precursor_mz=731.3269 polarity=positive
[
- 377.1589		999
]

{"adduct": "[2M+Na]+", "neutral_mass": "354.1692", "formula": "C19H22N4O3", "precursor_ion": "C38H44N8NaO6+", "instrument": "Bruker timsTOF Pro 2", "collision_energy": "40 eV", "ccs": "266.4"}
